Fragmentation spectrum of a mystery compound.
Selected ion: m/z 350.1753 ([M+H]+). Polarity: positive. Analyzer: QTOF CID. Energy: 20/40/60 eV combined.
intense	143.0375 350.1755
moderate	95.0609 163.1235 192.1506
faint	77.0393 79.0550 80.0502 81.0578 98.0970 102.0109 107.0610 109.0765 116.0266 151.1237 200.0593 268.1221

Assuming [M+H]+, subtracting the adduct gives 350.1753 - 1.0073 = 349.1680 Da for the neutral.
Elemental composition C17H24ClN5O (+3.1 ppm, RDBE 8), picked from 46 formulas within 10 ppm.
Breaking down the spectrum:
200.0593 C8H11ClN3O+, loss of C9H14N2
163.1235 C10H15N2+, loss of C7H10ClN3O
151.1237 C9H15N2+, loss of C8H10ClN3O
143.0375 C6H8ClN2+, loss of C11H17N3O
95.0609 C5H7N2+, loss of C12H18ClN3O
The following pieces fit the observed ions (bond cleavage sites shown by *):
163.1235 *CC(c1cnn(C)c1)C(C)(C)C*
143.0375 *Cn1nc(C)c(Cl)c1C
Result: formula C17H24ClN5O, SMILES Cc1nn(CC(=O)N2CC(c3cnn(C)c3)C(C)(C)C2)c(C)c1Cl
